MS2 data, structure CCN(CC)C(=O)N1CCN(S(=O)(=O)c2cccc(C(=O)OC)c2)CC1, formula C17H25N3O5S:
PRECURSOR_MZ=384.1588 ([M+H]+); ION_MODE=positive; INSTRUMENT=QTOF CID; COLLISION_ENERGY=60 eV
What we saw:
m=72.045 i=100 C3H6NO+
m=135.045 i=33 C8H7O2+
m=100.076 i=31 C5H10NO+
m=103.018 i=19 C7H3O+
m=120.021 i=14
m=75.023 i=8 C6H3+
m=119.014 i=7 C7H3O2+
m=77.039 i=5 C6H5+
CCS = 189.3
